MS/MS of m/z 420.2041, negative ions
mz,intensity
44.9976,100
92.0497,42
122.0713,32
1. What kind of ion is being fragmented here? [M+HCOO]-
2. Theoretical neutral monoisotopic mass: 375.2059
3. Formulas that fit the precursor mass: C22H25N5O (0.0 ppm), C14H27ClFN9 (-0.8 ppm), C15H31F2NO7 (-2.6 ppm), C10H28F2N9O2P (-3.4 ppm), C21H30ClN3O (-4.9 ppm); 23 CHNOPSFCl formulas within 5 ppm
4. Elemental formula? C22H25N5O
5. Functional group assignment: amide; benzene ring; pyridine; pyrimidine
6. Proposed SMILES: Cc1cc(C)nc(NC(Cc2ccccc2)C(=O)NCCc2ccncc2)n1
7. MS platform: Orbitrap ID-X
8. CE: NCE 60%
